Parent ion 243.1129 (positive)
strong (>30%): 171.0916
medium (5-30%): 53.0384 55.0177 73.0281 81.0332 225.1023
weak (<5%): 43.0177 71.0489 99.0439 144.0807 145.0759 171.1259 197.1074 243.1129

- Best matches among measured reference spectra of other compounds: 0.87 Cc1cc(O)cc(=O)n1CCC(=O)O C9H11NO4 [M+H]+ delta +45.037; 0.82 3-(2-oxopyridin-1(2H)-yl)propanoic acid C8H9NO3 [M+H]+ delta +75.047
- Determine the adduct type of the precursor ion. [M+H]+
- Neutral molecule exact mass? 242.1055
- Identify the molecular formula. C14H14N2O2
- Which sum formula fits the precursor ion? C14H15N2O2+
- Structure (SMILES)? O=C(O)C1CCC1n1cc(-c2ccccc2)cn1
- Which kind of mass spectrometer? Orbitrap ID-X
- Collision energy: NCE 30%
